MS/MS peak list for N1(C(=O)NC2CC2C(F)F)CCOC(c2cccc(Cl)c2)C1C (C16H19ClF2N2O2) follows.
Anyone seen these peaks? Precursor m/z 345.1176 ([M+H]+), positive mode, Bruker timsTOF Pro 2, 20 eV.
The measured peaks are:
  169.0420; 4
  194.0734; 3
  212.0841; 91
  238.0637; 18
  325.1118; 9
  345.1181; 100
